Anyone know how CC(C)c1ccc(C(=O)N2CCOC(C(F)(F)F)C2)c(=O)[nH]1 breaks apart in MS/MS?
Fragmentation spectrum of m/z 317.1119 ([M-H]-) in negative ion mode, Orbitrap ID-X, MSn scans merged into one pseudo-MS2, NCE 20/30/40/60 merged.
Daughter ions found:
tall, over 30%: 136.077, 180.066, 317.111, 94.030. medium, 5 to 30%: 68.995, 219.114, 190.075, 108.045, 229.098, 135.069, 201.103, 84.045, 107.038, 134.061, 247.108, 163.064.
